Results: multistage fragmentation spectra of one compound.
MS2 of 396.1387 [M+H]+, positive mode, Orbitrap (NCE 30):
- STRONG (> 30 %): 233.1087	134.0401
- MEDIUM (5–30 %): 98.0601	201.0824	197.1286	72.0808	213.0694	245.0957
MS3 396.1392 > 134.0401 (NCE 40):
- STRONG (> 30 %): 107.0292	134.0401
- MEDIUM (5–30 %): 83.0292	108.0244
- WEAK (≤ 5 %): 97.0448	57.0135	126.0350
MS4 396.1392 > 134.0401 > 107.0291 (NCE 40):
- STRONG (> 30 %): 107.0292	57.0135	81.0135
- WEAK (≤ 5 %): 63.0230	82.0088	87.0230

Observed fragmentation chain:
C18H23FN3O4S+ -(C10H18N2O4S)-> C8H5FN+ -(CHN)-> C7H4F+
Formula	C18H22FN3O4S
Smiles	c1(F)ccc(C#N)cc1CS(=O)(=O)N1CC(OC)CC1C(=O)N1CCCC1
